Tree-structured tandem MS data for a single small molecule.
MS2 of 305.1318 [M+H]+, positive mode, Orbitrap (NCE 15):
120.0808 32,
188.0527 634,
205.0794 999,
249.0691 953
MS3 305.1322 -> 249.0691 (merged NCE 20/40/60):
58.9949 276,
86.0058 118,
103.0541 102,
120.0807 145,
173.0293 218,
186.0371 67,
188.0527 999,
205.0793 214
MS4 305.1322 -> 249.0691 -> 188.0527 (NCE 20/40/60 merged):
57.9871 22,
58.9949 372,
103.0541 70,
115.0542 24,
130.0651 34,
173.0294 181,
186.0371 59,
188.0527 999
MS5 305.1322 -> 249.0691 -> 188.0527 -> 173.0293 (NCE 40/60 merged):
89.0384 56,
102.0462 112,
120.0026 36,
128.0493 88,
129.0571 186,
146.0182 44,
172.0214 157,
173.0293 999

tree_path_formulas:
C16H21N2O2S+ -(C4H8)-> C12H13N2O2S+ -(CH3NO2)-> C11H10NS+ -(CH3)-> C10H7NS+
State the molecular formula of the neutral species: C16H20N2O2S. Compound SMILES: CC(C)(C)OC(=O)NC(Cc1ccccc1)c1nccs1.
